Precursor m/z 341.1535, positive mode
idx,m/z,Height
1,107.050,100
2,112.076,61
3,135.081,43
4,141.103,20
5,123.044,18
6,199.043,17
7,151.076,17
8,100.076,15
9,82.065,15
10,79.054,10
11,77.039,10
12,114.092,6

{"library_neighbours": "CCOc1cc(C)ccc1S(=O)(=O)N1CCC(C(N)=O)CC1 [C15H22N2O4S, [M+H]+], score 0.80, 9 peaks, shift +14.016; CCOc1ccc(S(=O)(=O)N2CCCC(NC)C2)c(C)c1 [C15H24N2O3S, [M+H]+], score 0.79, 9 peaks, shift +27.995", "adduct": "[M+H]+", "formula": "C16H24N2O4S", "fragments": "135.081 C9H11O+; 112.076 C6H10NO+; 107.050 C7H7O+", "smiles": "O1CCN(C)C2CN(S(=O)(=O)c3ccc(OCC)cc3C)CC12", "instrument": "Bruker timsTOF Pro 2", "collision_energy": "40 eV", "ccs": "185.3"}
